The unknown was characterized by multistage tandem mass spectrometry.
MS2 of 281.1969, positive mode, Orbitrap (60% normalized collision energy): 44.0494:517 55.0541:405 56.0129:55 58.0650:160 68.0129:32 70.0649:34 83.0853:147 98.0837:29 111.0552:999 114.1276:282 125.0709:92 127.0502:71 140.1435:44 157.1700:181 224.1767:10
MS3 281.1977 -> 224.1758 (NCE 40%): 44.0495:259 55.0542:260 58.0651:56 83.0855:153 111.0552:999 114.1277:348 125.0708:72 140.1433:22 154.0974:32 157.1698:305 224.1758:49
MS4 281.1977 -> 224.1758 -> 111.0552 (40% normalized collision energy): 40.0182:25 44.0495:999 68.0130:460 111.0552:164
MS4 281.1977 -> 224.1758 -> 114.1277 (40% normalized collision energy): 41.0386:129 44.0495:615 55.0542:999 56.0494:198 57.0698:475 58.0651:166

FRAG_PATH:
C14H25N4O2+ -(C2H3NO)-> C12H22N3O+ -(C7H15N)-> C5H7N2O+
C14H25N4O2+ -(C2H3NO)-> C12H22N3O+ -(C5H6N2O)-> C7H16N+
Adduct: [M+H]+
Formula: C14H24N4O2
Smiles: Cc1nonc1CC(=O)N1CCN(C)CC1CC(C)C
